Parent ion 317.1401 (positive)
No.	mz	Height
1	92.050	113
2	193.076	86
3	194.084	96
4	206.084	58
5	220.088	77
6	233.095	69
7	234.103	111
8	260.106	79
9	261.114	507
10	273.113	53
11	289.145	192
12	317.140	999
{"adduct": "[M+H]+", "formula": "C19H16N4O", "precursor_ion": "C19H17N4O+", "fragments": "289.145 C18H17N4+; 273.113 C17H13N4+; 261.114 C16H13N4+; 206.084 C14H10N2+; 194.084 C13H10N2+; 193.076 C13H9N2+", "neutral_losses": "CO (carbon monoxide) to 289.145", "smiles": "CCn1c(-c2ccc(Oc3cnccn3)cc2)nc2ccccc21", "name": "1-ethyl-2-[4-(pyrazin-2-yloxy)phenyl]-1H-1,3-benzodiazole", "instrument": "Bruker timsTOF Pro 2", "collision_energy": "20/40/60 eV combined", "ccs": "179.0"}
